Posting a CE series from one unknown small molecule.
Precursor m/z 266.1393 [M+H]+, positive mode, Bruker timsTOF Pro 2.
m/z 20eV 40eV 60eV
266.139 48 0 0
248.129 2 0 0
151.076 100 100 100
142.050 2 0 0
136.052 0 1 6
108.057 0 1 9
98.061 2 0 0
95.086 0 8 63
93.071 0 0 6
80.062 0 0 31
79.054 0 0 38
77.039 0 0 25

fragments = 151.076 C9H11O2+, 95.086 C7H11+, 80.062 C6H8+, 79.054 C6H7+, 77.039 C6H5+
formula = C14H19NO4
smiles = CCc1cc(C(=O)N2CCC(C(=O)O)C2)oc1CC
